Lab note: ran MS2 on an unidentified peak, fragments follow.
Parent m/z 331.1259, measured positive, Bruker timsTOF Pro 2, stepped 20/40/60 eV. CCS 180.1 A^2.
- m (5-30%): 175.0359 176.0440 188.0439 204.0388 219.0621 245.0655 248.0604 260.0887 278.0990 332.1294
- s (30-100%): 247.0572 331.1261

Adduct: [M+H]+
Neutral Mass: 330.1180
Precursor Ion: C18H17F2N2O2+
Fragments: 247.0572 C14H9F2O2+, 204.0388 C12H6F2O+, 176.0440 C11H6F2+
Formula: C18H16F2N2O2
Rdbe: 11
Groups: amide; methoxy; nitrile; benzene ring; aryl fluoride
Name: N-(2-cyanoethyl)-2',3-difluoro-4'-methoxy-N-methyl-[1,1'-biphenyl]-4-carboxamide
Smiles: COc1ccc(-c2ccc(C(=O)N(C)CCC#N)c(F)c2)c(F)c1
